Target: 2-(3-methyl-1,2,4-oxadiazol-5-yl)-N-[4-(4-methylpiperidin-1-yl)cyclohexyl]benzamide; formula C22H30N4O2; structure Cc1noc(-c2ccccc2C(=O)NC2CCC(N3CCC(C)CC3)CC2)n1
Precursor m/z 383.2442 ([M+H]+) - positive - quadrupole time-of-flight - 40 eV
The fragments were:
S (above 30% of base peak): m/z 187.0510 [C10H7N2O2+]
M (5-30%): m/z 100.1126 [C6H14N+], 130.0294 [C8H4NO+], 180.1756 [C12H22N+], 383.2444 [C22H31N4O2+]
W (below 5%): m/z 186.0677 [C10H8N3O+], 284.1397 [C16H18N3O2+]
CCS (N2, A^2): 188.6
